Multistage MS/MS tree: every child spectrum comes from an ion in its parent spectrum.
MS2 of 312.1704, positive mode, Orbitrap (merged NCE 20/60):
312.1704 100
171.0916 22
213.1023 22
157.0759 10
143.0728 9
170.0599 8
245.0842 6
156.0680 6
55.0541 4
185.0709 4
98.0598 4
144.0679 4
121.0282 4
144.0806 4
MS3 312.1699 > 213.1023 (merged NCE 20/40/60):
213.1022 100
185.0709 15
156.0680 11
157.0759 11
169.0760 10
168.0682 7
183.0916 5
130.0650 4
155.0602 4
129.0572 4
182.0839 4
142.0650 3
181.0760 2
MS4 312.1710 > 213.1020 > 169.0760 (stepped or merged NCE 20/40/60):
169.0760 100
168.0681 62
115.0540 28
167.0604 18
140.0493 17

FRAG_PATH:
C18H22N3O2+ -(C5H9NO)-> C13H13N2O+ -(C2H4O)-> C11H9N2+
The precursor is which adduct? [M+H]+
Q: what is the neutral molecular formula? C18H21N3O2
Structure, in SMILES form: c1ccc2nccc(N3CCOC(C(=O)N4CCCC4)C3)c2c1
